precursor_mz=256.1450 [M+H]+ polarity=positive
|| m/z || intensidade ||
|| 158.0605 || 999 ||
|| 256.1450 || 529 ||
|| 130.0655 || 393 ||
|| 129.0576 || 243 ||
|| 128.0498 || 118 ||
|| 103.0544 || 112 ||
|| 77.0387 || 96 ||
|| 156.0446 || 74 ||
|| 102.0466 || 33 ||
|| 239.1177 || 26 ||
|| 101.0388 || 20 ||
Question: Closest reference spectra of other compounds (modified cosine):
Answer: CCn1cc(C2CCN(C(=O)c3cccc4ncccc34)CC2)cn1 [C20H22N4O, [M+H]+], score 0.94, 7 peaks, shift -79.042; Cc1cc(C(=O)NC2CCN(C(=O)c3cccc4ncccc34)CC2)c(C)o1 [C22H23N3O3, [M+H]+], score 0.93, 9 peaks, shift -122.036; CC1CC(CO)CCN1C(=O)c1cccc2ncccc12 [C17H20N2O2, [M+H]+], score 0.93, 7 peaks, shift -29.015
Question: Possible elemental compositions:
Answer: C7H19ClFN7 (+1.1 ppm), C15H17N3O (+2.2 ppm), C14H22ClNO (-5.0 ppm), C11H23ClFNO2 (-9.5 ppm); 11 CHNOPSFCl formulas within 10 ppm
Question: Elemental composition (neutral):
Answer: C15H17N3O
Question: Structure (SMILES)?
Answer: CC1CN(C(=O)c2cccc3ncccc23)CCN1
Question: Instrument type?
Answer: Bruker timsTOF Pro 2
Question: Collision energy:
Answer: 20/40/60 eV combined
Question: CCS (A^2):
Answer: 162.6
